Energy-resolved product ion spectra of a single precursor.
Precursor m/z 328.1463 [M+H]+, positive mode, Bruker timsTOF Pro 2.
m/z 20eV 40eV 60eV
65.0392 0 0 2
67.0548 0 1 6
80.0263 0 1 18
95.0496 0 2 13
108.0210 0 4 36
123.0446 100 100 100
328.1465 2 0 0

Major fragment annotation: 123.0446 C7H7O2+, 95.0496 C6H7O+. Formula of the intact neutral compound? C18H18FN3O2. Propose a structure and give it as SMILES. CCc1occc1C(=O)N1CCN(c2cccc(F)c2C#N)CC1. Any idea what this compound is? 2-[4-(2-ethylfuran-3-carbonyl)piperazin-1-yl]-6-fluorobenzonitrile.
